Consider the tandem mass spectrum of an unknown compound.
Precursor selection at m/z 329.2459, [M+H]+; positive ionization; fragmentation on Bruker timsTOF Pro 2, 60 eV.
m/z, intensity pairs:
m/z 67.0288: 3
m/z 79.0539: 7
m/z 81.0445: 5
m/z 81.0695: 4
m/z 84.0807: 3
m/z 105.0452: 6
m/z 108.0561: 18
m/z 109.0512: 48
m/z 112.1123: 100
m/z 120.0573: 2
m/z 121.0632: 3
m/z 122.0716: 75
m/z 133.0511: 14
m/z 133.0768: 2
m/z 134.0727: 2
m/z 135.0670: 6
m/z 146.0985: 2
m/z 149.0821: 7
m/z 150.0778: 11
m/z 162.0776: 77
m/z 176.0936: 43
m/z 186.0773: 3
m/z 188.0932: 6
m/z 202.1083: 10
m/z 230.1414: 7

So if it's [M+H]+, the molecule itself is 329.2459 - 1.0073 = 328.2386 Da.
Mass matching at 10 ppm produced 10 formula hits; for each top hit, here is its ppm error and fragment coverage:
C15H29FN6O -0.2 ppm, 60%
C18H28N6 +3.3 ppm, 99%
C17H32N2O4 +7.4 ppm, 63%
In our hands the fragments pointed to C18H28N6: +3.3 ppm, RDBE 8.
Diagnostic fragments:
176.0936 C8H10N5+, loss of C10H19N
162.0776 C7H8N5+, loss of C11H21N
150.0778 C6H8N5+, loss of C12H21N
133.0511 C6H5N4+, loss of C12H24N2
112.1123 C7H14N+, loss of C11H15N5
Substructures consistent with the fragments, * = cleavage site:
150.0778 *N(*)c1cc(C)nc2ncnn12
133.0511 *c1cc(C)nc2ncnn12
112.1123 *CN1CCCCCC1
We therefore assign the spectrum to Cc1cc(N2CCCC(CN3CCCCCC3)C2)n2ncnc2n1, a compound of formula C18H28N6.
